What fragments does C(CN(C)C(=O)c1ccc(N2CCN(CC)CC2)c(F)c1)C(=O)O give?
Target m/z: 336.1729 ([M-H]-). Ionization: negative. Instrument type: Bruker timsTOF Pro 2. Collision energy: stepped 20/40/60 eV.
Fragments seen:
	264.1528 (100)
	207.1308 (49)
	336.1747 (33)
	187.1240 (21)
	90.0350 (4)
	159.0930 (2)
